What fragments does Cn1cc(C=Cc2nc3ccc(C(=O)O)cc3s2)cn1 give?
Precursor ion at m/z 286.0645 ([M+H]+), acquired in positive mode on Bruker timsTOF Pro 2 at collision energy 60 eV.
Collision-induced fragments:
108.003|8; 109.011|35; 130.066|13; 134.007|8 C7H4NS+; 172.023|60 C10H6NS+; 173.030|100; 184.022|17; 185.029|8; 186.038|19; 197.030|18; 199.032|16; 209.018|9 C12H5N2S+; 211.033|10 C12H7N2S+; 217.020|46; 230.027|11; 255.023|9 C13H7N2O2S+
